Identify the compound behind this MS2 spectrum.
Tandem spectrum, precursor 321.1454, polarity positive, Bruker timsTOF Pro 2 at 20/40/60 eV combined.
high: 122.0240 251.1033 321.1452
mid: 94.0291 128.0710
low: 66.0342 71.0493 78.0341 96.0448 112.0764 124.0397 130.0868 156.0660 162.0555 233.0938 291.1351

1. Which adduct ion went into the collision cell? [M+H]+
2. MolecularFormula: C16H20N2O5
3. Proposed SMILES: O=C(c1ccnc(OC2CCOC2)c1)N1CC2COCC(C1)O2
